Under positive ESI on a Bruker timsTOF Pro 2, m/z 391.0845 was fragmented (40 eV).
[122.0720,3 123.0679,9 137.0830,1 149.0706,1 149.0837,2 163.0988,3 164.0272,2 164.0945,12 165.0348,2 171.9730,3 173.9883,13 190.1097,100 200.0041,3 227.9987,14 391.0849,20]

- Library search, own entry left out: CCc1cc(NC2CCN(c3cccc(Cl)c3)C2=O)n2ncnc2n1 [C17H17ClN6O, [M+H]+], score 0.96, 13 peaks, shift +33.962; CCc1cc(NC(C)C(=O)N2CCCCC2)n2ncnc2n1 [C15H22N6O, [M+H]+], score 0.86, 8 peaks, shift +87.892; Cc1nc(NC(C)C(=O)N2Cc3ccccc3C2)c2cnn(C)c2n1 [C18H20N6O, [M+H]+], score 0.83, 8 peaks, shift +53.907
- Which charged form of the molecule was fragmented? [M+H]+
- What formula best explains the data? C17H16Cl2N6O
- Exercise: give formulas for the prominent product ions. 227.9987 C10H8Cl2NO+; 200.0041 C9H8Cl2N+; 173.9883 C7H6Cl2N+; 171.9730 C7H4Cl2N+
- The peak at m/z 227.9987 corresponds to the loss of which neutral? C7H9N5
- SMILES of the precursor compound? CCc1cc(NC2CCN(c3ccc(Cl)c(Cl)c3)C2=O)n2ncnc2n1
- Which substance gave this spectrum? 1-(3,4-dichlorophenyl)-3-({5-ethyl-[1,2,4]triazolo[1,5-a]pyrimidin-7-yl}amino)pyrrolidin-2-one
